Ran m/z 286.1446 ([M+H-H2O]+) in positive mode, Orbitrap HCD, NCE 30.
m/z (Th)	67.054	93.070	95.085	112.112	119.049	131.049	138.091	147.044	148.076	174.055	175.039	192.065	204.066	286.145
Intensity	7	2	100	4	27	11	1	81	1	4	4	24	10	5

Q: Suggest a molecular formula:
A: C17H21NO4
Q: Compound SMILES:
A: c1ccc2c(c1)CC(C(=O)NCC1(O)CCCCC1)OC2=O
